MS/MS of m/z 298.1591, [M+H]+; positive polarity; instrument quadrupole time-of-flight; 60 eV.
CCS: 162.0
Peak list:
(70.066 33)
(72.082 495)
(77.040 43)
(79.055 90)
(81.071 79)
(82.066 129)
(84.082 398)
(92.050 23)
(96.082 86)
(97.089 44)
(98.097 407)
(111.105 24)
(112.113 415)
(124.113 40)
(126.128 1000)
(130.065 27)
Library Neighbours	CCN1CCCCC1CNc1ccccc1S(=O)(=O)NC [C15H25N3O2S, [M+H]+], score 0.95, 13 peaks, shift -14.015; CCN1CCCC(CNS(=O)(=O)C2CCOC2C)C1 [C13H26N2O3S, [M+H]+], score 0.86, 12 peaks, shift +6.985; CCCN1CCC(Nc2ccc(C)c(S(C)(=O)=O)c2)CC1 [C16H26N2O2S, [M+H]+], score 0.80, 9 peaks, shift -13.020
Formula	C14H23N3O2S
Fragments	126.128 C8H16N+, 112.113 C7H14N+, 98.097 C6H12N+, 96.082 C6H10N+, 84.082 C5H10N+, 82.066 C5H8N+, 79.055 C6H7+, 72.082 C4H10N+
Smiles	CCN1CCCCC1CNc1ccccc1S(N)(=O)=O
